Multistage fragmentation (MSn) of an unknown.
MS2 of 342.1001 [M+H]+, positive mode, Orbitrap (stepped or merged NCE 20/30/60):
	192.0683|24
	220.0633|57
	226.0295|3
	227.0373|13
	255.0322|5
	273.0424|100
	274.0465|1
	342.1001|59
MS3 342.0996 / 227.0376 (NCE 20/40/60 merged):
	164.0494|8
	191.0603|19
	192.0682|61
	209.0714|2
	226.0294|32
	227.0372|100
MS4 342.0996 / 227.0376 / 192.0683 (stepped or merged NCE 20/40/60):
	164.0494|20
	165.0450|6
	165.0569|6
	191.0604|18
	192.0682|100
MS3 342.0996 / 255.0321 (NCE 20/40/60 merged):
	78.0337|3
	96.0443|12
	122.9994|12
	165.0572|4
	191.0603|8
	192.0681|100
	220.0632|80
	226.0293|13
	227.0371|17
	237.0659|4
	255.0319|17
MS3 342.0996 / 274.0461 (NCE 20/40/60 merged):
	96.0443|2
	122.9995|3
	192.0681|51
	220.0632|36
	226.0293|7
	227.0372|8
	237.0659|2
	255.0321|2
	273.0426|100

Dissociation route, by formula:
C18H17ClN3O2+, minus C5H9NO2 gives C13H8ClN2+, minus Cl gives C13H8N2+
C18H17ClN3O2+, minus C4H9NO gives C14H8ClN2O+
MolecularFormula: C18H16ClN3O2
Structure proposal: O=C(c1nc2ccccn2c1-c1ccc(Cl)cc1)N1CCOCC1
Compound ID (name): 4-[3-(4-CHLOROPHENYL)IMIDAZO[1,2-A]PYRIDINE-2-CARBONYL]MORPHOLINE
